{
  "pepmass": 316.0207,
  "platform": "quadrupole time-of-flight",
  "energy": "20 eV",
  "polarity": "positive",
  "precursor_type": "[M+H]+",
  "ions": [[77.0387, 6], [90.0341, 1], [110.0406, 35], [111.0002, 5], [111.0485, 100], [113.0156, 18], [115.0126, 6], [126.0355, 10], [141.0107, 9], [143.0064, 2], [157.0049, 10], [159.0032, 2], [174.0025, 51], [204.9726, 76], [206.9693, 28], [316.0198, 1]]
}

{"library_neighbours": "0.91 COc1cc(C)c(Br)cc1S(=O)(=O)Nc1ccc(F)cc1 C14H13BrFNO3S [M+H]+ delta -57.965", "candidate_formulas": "C13H11ClFNO3S (+0.6 ppm), C13H5N3O7 (+2.1 ppm), C8H12Cl2FN5OS (+3.4 ppm), C8H5F4N3O6 (+6.3 ppm); 76 CHNOPSFCl formulas within 10 ppm", "formula": "C13H11ClFNO3S", "fragments": "204.9726 C7H6ClO3S+, 174.0025 C6H5FNO2S+, 141.0107 C7H6ClO+, 113.0156 C6H6Cl+, 110.0406 C6H5FN+, 77.0387 C6H5+", "smiles": "COc1ccc(Cl)cc1S(=O)(=O)Nc1ccccc1F"}
